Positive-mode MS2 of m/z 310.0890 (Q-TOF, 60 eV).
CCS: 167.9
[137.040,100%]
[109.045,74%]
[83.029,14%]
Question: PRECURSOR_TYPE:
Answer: [M+Na]+
Question: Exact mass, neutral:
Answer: 287.0991
Question: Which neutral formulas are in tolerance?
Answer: C13H18FNO3S (+2.2 ppm), C8H22ClN5S2 (-2.6 ppm), C11H15F2N5S (-6.4 ppm), C8H21N3O4S2 (+8.5 ppm); 28 CHNOPSFCl formulas within 10 ppm
Question: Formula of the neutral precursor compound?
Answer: C13H18FNO3S
Question: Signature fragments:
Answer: 109.045 = fluorobenzyl
Question: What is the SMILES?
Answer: Cc1ccc(C(=O)NCC(C)(C)S(C)(=O)=O)c(F)c1
